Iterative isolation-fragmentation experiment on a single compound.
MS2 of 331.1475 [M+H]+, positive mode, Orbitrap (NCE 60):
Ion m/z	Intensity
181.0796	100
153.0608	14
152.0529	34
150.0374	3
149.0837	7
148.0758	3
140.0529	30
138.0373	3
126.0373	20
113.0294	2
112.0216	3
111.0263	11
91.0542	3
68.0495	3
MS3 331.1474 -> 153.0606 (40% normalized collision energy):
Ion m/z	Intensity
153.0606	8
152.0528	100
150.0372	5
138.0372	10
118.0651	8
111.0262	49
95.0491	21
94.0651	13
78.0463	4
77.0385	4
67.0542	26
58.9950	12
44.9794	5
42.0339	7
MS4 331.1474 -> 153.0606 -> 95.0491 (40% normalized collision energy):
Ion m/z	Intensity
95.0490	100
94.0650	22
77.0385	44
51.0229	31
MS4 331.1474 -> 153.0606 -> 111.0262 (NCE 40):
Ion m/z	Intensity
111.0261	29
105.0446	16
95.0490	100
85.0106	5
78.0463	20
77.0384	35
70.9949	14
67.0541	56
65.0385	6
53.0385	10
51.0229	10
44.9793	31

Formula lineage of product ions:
C18H23N2O2S+ -(C10H12NO2)-> C8H11NS+ -(C2H4N)-> C6H7S+
1. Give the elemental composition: C18H22N2O2S
2. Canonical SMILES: Cc1cccc(OCC(=O)N(C)C2CCCc3nc(C)sc32)c1
